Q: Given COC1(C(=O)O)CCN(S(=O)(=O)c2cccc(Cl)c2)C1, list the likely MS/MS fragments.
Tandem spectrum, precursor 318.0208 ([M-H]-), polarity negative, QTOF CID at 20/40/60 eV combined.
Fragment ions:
111.0000 7
126.0113 3
174.9625 36
189.9732 20
274.0317 100
318.0206 15
